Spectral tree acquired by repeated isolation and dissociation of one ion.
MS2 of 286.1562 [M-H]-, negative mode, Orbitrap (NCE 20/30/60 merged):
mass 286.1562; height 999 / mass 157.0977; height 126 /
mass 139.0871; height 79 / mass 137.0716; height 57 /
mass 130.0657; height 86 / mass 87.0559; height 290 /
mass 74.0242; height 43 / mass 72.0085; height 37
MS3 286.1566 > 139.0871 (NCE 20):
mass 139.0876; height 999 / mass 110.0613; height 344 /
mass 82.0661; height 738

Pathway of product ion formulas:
C16H20N3O2- -(C9H9NO)-> C7H11N2O-
Question: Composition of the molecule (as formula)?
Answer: C16H21N3O2
Question: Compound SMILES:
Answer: NC(Cc1c[nH]c2ccccc12)C(=O)N1CCCC(O)C1
